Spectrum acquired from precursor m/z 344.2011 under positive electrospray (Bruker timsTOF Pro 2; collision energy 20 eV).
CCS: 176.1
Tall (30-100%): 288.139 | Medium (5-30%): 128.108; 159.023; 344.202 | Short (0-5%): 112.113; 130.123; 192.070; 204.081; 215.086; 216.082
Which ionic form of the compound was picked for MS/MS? [M+H]+. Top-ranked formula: C16H29N3O3S. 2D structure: CCN(CC1CCOC1)S(=O)(=O)c1c(C)nn(C(C)(C)C)c1C.
